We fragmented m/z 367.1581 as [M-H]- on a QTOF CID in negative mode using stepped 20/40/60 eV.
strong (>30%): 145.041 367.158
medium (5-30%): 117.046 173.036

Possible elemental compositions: C11H24N6O8 (-0.5 ppm), C20H21FN4O2 (+1.4 ppm), C13H26F2N6S2 (+6.9 ppm); 73 CHNOPSFCl formulas within 10 ppm. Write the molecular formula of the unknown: C20H21FN4O2. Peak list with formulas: 173.036 C9H5N2O2-; 145.041 C8H5N2O-; 117.046 C7H5N2-. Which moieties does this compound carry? amide, tertiary amine, benzene ring, piperazine, imidazole, aryl fluoride. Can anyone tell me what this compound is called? 1-(2-{4-[(3-fluorophenyl)methyl]piperazin-1-yl}-2-oxoethyl)-2,3-dihydro-1H-1,3-benzodiazol-2-one. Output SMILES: O=C(Cn1c(=O)[nH]c2ccccc21)N1CCN(Cc2cccc(F)c2)CC1.
